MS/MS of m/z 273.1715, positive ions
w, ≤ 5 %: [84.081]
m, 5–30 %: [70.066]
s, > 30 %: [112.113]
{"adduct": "[M+H]+", "formula": "C15H20N4O", "groups": "tertiary amine, pyridine, pyrrolidine", "smiles": "CCCN1CCCC1c1nc(Cc2cccnc2)no1", "instrument": "Bruker timsTOF Pro 2", "collision_energy": "stepped 20/40/60 eV", "ccs": "163.7"}
